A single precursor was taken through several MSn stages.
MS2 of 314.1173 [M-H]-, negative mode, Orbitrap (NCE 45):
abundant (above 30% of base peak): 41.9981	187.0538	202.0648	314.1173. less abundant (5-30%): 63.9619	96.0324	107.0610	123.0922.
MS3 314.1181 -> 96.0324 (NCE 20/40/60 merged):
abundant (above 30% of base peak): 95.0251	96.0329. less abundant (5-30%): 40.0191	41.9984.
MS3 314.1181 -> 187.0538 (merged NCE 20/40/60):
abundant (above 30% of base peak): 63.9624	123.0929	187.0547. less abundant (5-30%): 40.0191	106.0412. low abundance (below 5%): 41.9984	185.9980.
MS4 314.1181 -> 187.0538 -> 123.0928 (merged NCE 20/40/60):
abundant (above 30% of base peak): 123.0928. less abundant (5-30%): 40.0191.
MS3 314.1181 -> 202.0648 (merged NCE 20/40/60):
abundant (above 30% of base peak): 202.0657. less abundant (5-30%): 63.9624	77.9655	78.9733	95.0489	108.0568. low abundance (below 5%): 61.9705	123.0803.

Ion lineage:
C13H20N3O4S- -(C6H9NO2)-> C7H11N2O2S- -(O2S)-> C7H11N2-
C13H20N3O4S- -(C6H8O2)-> C7H12N3O2S-
- State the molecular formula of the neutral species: C13H21N3O4S
- Predicted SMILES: CC(C)c1nc(S(=O)(=O)NC(=O)C2OCCC2C)cn1C
